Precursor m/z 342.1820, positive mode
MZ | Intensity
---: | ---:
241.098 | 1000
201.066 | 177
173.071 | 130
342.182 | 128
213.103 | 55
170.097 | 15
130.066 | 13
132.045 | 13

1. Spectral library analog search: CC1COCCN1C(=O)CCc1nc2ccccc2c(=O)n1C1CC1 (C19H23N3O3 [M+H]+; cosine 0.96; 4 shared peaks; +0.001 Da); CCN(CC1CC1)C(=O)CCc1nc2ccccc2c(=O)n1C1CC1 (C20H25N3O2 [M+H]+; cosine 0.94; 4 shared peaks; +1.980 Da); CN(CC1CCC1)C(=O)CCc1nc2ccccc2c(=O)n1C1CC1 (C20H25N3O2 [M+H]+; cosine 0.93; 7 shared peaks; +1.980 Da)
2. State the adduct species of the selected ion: [M+H]+
3. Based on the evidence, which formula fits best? C19H23N3O3
4. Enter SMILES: O=C(CCc1nc2ccccc2c(=O)n1C1CC1)NCC1CCCO1
5. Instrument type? Bruker timsTOF Pro 2
6. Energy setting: 20/40/60 eV combined
7. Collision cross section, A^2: 186.8
